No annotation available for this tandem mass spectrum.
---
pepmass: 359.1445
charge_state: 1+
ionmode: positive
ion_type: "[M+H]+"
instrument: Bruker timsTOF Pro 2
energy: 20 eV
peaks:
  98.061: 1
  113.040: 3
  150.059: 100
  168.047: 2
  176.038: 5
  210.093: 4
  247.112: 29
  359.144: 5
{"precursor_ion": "C16H24FN2O4S+", "formula": "C16H23FN2O4S", "rdbe": "6", "smiles": "CCC(CNC(=O)N1CCS(=O)(=O)CC1C)Oc1cccc(F)c1"}
